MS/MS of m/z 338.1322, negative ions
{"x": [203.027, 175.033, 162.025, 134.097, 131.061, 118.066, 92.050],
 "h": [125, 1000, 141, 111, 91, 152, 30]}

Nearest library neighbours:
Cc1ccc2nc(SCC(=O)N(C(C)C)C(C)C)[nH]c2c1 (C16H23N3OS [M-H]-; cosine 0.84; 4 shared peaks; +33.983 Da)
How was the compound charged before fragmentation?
[M-H]-
Formula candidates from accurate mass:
C20H22NO2P (+1.9 ppm), C19H21N3OS (-3.1 ppm), C12H26N3O4PS (+3.9 ppm); 27 CHNOPSFCl formulas within 5 ppm
Deduce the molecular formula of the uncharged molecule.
C19H21N3OS
Write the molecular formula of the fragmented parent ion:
C19H20N3OS-
Write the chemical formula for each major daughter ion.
203.027 C10H7N2OS-; 175.033 C9H7N2S-; 162.025 C8H6N2S-; 134.097 C9H12N-; 118.066 C8H8N-
2D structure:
C(C)(C)N(C(=O)CSc1nc2c(C)cccc2[nH]1)c1ccccc1
Instrument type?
Orbitrap ID-X
Which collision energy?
60% (normalized)
